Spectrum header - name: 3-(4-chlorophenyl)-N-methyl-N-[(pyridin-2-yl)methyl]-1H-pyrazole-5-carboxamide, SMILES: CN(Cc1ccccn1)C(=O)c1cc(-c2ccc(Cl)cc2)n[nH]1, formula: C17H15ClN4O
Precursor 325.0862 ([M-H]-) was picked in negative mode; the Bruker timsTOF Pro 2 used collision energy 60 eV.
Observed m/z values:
major, >30%: 65.0147 [C3HN2-], 140.0388 [C9H4N2-], 174.9959. moderate, 5-30%: 92.0515 [C6H6N-], 141.0495, 177.0214, 183.0529, 202.0174 [C10H5ClN3-], 205.0186 [C10H6ClN2O-]. minor, <5%: 104.0379 [C6H4N2-], 139.0285 [C9H3N2-], 177.0248, 197.0560, 292.0512 [C16H9ClN4-].
Ion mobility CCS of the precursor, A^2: 182.0
